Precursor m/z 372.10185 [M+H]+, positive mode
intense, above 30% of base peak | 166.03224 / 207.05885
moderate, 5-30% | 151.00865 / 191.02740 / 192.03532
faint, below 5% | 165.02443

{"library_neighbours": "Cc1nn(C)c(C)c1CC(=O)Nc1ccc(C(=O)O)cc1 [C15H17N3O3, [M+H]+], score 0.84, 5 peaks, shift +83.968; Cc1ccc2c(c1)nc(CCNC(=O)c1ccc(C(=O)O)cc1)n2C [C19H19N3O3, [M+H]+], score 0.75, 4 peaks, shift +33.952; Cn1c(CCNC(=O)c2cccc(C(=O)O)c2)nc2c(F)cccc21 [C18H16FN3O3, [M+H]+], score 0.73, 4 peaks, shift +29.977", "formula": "C18H17N3O4S", "groups": "amide; methoxy; benzene ring; thiazole", "smiles": "COc1cccc2sc(N(C)CC(=O)Nc3ccc4c(c3)OCO4)nc12", "instrument": "Orbitrap ID-X", "collision_energy": "NCE 60"}
